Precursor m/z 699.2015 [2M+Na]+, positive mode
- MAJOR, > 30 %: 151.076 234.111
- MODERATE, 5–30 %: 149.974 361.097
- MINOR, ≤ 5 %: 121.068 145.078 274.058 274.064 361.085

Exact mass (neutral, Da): 338.1049
Suggest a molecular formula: C14H18N4O4S
Deduced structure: COc1cc(OC)ccc1CN(CCO)C(=O)Nc1nncs1
Instrument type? Bruker timsTOF Pro 2
Collision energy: 60 eV
Collision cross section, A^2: 245.6
